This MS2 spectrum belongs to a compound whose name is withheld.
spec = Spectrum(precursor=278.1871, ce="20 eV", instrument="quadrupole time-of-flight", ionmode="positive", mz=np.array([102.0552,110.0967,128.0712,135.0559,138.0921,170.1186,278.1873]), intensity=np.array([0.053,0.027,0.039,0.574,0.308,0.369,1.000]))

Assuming [M+H]+, what neutral mass results? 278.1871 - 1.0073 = 277.1798 Da.
Formula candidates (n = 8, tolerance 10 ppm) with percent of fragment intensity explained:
C12H24FN3O3 -1.2 ppm, 36%
C15H23N3O2 +2.9 ppm, 100%
C13H28NO3P -3.1 ppm, 36%
C10H24ClN7 +6.0 ppm, 44%
C12H27N3O2S -9.3 ppm, 36%
Flag: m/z 170.1186 has no C10H24ClN7-derived formula; C15H23N3O2 gives C9H16NO2+.
Formula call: C15H23N3O2 | +2.9 ppm | RDBE 6
Observed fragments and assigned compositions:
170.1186 C9H16NO2+, loss of C6H8N2
138.0921 C8H12NO+, loss of C7H12N2O
135.0559 C7H7N2O+, loss of C8H17NO
128.0712 C6H10NO2+, loss of C9H14N2
Bond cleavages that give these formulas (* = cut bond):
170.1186 *C(=O)N1CCCCC(COC)C1
138.0921 *CC1CCCCN(C(*)=O)C1
135.0559 *C(=O)c1ccc(NC)nc1
Final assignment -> 5-[3-(methoxymethyl)azepane-1-carbonyl]-N-methylpyridin-2-amine, C15H23N3O2, c1cc(NC)ncc1C(=O)N1CCCCC(COC)C1
